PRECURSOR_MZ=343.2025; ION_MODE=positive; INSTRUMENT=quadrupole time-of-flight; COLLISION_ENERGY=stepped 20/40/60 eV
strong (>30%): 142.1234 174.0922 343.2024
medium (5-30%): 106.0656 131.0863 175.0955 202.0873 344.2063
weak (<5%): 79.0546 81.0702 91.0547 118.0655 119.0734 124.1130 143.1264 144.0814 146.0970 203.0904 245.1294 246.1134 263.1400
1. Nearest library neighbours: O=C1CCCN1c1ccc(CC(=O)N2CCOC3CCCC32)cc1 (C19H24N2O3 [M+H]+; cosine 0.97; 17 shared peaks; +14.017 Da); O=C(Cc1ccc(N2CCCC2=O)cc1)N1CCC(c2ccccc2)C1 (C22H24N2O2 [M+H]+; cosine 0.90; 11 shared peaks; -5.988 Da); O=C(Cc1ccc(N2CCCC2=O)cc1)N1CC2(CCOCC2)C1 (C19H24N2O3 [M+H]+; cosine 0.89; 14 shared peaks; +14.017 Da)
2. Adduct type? [M+H]+
3. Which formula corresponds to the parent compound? C20H26N2O3
4. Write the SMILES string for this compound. O=C1CCCN1c1ccc(CC(=O)N2CCOC3CCCCC32)cc1
